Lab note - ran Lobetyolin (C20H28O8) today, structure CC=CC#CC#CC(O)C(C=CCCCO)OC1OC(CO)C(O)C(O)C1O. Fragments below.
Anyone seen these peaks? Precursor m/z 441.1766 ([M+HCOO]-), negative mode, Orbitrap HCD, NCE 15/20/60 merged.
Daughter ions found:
44.9978:93[CHO2-] 59.0134:36[C2H3O2-] 89.0241:62[C3H5O3-] 101.0241:22[C4H5O3-] 119.0347:25[C4H7O4-] 143.0709:56[C7H11O3-] 159.0810:55[C11H11O-] 161.0453:29[C6H9O5-] 179.0560:100[C6H11O6-] 185.0968:98[C13H13O-] 215.1074:76[C14H15O2-] 305.1238:22[C13H21O8-]
